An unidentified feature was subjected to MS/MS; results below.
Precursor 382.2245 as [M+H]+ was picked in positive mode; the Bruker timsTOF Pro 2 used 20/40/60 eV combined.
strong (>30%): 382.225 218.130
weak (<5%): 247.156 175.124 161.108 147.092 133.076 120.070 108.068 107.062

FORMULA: C21H27N5O2
SMILES: O=C(NCC1CCN(c2ccncc2)CC1)N1CCC(Oc2cccnc2)C1
